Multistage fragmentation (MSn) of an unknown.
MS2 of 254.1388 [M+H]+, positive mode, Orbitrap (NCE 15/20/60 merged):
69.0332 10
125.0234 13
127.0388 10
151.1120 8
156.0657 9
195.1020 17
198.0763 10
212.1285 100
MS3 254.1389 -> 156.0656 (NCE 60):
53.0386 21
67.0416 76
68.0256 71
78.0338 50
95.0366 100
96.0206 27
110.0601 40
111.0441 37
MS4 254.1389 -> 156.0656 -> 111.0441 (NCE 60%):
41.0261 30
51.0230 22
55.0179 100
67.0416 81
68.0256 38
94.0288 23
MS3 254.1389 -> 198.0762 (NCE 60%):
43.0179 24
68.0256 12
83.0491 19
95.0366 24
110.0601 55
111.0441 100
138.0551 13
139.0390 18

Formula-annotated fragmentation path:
C13H20NO4+ -(C6H10O)-> C7H10NO3+ -(CH3NO)-> C6H7O2+
C13H20NO4+ -(C4H8)-> C9H12NO4+
Q: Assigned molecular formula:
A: C13H19NO4
Q: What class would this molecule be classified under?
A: Pyranones and derivatives
Q: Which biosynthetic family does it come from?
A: Polyketides; Cyclic polyketides; 2-pyrone derivatives
Q: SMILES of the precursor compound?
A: CCC(C)C(NC(C)=O)c1cc(OC)cc(=O)o1
Q: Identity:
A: Campyrone A
Q: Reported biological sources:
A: Aspergillus niger
